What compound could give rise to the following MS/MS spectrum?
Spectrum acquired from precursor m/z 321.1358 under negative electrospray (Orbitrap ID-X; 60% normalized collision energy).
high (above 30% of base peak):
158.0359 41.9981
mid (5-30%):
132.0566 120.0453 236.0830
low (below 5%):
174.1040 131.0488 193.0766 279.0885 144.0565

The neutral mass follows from [M-H]- as 321.1358 + 1.0073 = 322.1431 Da.
Mass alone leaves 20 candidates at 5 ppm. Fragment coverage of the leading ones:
C18H18N4O2 +0.3 ppm, 100%
C11H23F4N2O2P -0.8 ppm, 82%
C15H19FN4O3 -3.2 ppm, 94%
The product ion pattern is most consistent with C18H18N4O2 (mass error +0.3 ppm, RDBE 12).
Identify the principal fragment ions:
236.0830 C14H10N3O-, loss of C4H7NO
174.1040 C10H12N3-, loss of C8H5NO2
158.0359 C8H4N3O-, loss of C10H13NO
132.0566 C7H6N3-, loss of C11H11NO2
131.0488 C7H5N3-, loss of C11H12NO2
120.0453 C7H6NO-, loss of C11H11N3O
41.9981 CNO-, loss of C17H17N3O; cyanate
It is Takinib, C18H18N4O2; SMILES string CCCn1c(NC(=O)c2cccc(C(N)=O)c2)nc2ccccc21.
Structural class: Organoheterocyclic compounds > Benzimidazoles
